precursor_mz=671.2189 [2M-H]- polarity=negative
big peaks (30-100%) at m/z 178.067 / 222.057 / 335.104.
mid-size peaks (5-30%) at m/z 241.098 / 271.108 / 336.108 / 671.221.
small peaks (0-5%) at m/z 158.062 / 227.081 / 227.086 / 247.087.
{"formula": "C16H17FN2O5", "smiles": "O=C(O)C1COCCN1C(=O)c1cc(N2CCCC2=O)ccc1F", "instrument": "Bruker timsTOF Pro 2", "collision_energy": "20/40/60 eV combined", "ccs": "241.2"}
